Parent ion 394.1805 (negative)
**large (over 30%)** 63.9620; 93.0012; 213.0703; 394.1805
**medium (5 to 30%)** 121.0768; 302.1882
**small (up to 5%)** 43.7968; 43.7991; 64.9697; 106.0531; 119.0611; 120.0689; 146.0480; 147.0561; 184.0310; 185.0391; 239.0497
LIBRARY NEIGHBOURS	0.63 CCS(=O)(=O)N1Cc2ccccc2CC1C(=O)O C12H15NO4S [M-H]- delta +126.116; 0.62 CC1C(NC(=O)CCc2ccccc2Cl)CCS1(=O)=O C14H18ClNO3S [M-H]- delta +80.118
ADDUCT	[M-H]-
CANDIDATE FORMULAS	C19H29N3O4S (-0.3 ppm), C27H25NO2 (-1.9 ppm), C11H29Cl2F2N9 (-3.4 ppm), C20H30NO5P (+4.1 ppm); 42 CHNOPSFCl formulas within 5 ppm
FORMULA	C19H29N3O4S
FRAGMENTS	302.1882 C17H24N3O2-, 213.0703 C9H13N2O2S-, 121.0768 C7H9N2-, 93.0012 C2H5O2S-, 63.9620 O2S-
SMILES	CCS(=O)(=O)Nc1ccc(NC(=O)NC2C(C)C(OC)C23CCC3)cc1C
INSTRUMENT	Orbitrap ID-X
COLLISION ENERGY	stepped or merged NCE 20/45/60
